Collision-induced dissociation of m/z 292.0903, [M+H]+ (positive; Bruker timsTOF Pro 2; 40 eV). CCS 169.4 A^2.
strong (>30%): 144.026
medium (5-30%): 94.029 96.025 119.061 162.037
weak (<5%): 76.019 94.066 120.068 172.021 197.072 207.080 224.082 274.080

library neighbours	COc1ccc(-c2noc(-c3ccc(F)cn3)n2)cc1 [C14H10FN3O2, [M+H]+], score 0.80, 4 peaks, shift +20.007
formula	C14H11F2N3O2
fragments	172.021 C7H4F2NO2+; 144.026 C6H4F2NO+; 120.068 C7H8N2+
smiles	O=C(c1ccc(OC(F)F)cn1)N1Cc2cccnc2C1
